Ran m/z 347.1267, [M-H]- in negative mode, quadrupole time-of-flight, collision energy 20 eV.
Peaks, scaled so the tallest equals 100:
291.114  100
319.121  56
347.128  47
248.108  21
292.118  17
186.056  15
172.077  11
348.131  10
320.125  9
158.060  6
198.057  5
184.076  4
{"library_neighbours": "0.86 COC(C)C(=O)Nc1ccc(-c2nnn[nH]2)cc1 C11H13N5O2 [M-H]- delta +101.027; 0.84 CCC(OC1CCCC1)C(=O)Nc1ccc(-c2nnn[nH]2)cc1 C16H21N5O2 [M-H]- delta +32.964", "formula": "C18H16N6O2", "precursor_ion": "C18H15N6O2-", "smiles": "O=C(NC1CCN(c2ccccc2)C1=O)c1ccc(-c2nnn[nH]2)cc1"}
